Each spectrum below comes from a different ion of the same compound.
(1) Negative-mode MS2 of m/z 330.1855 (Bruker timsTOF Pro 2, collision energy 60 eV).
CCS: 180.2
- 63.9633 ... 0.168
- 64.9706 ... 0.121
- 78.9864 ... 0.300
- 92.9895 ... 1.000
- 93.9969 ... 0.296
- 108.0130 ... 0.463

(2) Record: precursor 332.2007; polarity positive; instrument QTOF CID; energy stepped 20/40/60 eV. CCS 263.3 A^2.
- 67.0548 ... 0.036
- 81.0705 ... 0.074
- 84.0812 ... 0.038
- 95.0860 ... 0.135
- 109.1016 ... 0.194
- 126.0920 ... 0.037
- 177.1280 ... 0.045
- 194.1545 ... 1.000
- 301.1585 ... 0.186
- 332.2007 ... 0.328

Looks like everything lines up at 331.1928 from 330.1855 as [M-H]-; 331.1934 from 332.2007 as [M+H]+ neutral.
Give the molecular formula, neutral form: C15H29N3O3S. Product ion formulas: from the [M-H]- precursor, 108.0130 C2H6NO2S-; 93.9969 CH4NO2S-; 92.9895 CH3NO2S-; 78.9864 CH3O2S-; 63.9633 O2S-. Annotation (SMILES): CNS(=O)(=O)CCNC(=O)N1CCCC2(CCCCC2)CC1. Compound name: N-[2-(methylsulfamoyl)ethyl]-9-azaspiro[5.6]dodecane-9-carboxamide.
